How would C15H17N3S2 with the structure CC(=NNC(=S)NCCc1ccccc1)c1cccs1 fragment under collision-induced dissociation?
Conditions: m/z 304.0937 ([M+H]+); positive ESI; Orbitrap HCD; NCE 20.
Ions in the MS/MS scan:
304.0932 | 0.27 = C15H18N3S2+; 270.1058 | 0.09; 183.0043 | 1.00 = C7H7N2S2+; 179.0637 | 0.04 = C9H11N2S+; 171.0028 | 0.38
158.0090 | 0.03; 141.0479 | 0.12 = C6H9N2S+; 126.0370 | 0.45 = C6H8NS+; 125.0292 | 0.04 = C6H7NS+; 124.0213 | 0.17 = C6H6NS+
122.0962 | 0.35 = C8H12N+; 105.0697 | 0.25 = C8H9+
